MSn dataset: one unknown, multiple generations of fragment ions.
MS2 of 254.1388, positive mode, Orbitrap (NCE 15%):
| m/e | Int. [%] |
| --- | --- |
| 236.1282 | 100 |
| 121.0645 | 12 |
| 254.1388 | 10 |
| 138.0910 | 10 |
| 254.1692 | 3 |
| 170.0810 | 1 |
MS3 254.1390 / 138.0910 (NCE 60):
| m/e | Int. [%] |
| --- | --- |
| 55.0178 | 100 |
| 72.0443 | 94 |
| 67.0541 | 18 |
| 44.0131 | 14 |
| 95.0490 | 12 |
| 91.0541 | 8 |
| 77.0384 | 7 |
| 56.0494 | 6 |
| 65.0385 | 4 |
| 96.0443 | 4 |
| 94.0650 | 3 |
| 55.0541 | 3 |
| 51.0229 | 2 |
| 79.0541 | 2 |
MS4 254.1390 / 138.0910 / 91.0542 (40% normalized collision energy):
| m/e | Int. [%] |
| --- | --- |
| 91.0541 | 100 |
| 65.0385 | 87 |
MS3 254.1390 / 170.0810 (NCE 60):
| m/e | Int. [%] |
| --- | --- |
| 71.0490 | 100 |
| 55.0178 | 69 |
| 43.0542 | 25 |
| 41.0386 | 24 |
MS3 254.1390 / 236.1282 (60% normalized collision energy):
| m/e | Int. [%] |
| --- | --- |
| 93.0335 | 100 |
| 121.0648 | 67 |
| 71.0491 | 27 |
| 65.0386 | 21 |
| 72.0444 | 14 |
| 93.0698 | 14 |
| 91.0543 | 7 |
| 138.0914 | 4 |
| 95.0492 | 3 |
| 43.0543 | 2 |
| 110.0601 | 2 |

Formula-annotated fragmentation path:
C13H20NO4+, minus C5H8O3 gives C8H12NO+, minus CH5NO gives C7H7+
C13H20NO4+, minus C5H8O gives C8H12NO3+
C13H20NO4+, minus H2O gives C13H18NO3+
1. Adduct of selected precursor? [M+H]+
2. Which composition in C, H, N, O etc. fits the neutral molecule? C13H19NO4
3. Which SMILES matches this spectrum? O=C(NC1C2CCC(C2)C1C(=O)O)C1CCCO1
